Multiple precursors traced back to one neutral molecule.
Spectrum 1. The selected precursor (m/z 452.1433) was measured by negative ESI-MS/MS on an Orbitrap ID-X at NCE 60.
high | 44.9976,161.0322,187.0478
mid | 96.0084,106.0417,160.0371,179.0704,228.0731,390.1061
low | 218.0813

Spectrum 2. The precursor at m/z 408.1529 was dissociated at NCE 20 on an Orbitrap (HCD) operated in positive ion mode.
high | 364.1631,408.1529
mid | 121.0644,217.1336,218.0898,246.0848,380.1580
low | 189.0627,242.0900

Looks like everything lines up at 407.1451 from 452.1433 as [M+HCOO]-; 407.1456 from 408.1529 as [M+H]+ neutral.
1. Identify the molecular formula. C20H20F3N3O3
2. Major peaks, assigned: from the [M+H]+ precursor, 380.1580 C19H21F3N3O2+, 364.1631 C19H21F3N3O+, 246.0848 C10H11F3N3O+, 218.0898 C9H11F3N3+, 121.0644 C8H9O+
3. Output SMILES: C1CN(c2ccnc(C(F)(F)F)c2)C(=O)CN1C(=O)CCc1ccc(OC)cc1
